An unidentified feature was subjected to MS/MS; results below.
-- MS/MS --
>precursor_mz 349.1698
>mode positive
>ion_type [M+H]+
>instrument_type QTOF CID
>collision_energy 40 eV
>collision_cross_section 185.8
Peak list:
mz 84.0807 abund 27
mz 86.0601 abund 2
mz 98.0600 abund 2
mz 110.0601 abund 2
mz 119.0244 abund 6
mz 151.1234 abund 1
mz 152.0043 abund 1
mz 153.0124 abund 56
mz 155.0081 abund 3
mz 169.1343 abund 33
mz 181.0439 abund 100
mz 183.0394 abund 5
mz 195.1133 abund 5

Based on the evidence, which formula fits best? C17H24N4O2S. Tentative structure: CCSc1ccc(NC(=O)N2CCCC(N3CCCC3=O)C2)cn1.
